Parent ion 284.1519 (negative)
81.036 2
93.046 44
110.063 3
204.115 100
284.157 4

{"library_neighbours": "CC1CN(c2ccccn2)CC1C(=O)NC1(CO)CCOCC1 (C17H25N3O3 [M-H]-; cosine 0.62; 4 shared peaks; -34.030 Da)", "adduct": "[M-H]-", "neutral_mass": "285.1590", "formula": "C15H19N5O", "fragments": "204.115 C11H14N3O-; 93.046 C5H5N2-", "groups": "amide, tertiary amine, pyridine, piperidine, imidazole", "smiles": "C1(C(=O)Nc2ccccn2)CCCN(Cc2ncc[nH]2)C1", "instrument": "Bruker timsTOF Pro 2", "collision_energy": "20/40/60 eV combined", "ccs": "165.5"}
